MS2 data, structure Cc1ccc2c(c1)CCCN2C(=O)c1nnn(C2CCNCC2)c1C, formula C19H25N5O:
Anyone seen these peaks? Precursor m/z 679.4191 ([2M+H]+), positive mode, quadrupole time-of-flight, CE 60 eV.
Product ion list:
[
188.108 (int. 1.00)
229.134 (int. 0.89)
84.082 (int. 0.41) C5H10N+
257.140 (int. 0.37) C14H17N4O+
201.139 (int. 0.09)
82.066 (int. 0.07) C5H8N+
201.102 (int. 0.06)
340.214 (int. 0.06) C19H26N5O+
]
CCS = 267.3
